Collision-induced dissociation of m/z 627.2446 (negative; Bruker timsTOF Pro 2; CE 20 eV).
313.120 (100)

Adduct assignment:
[2M-H]-
Which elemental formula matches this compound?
C17H18N2O4
What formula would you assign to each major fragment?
313.120 C17H17N2O4-
